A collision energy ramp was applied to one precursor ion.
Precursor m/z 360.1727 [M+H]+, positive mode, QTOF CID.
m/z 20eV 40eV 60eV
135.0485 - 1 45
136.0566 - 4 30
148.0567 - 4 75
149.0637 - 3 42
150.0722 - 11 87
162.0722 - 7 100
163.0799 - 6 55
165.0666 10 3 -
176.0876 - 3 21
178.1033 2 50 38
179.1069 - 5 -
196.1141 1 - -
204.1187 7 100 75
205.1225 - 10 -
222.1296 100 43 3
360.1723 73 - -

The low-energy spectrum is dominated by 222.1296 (C13H17FNO+), the high-energy spectrum by 162.0722 (C10H9FN+).
{"fragments": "222.1296 C13H17FNO+, 204.1187 C13H15FN+, 178.1033 C11H13FN+, 176.0876 C11H11FN+, 163.0799 C10H10FN+, 162.0722 C10H9FN+, 150.0722 C9H9FN+, 149.0637 C9H8FN+", "formula": "C19H22FN3O3", "smiles": "C1(O)CCN(c2ccc(F)cc2C(C)NC(=O)c2ncccc2O)CC1"}
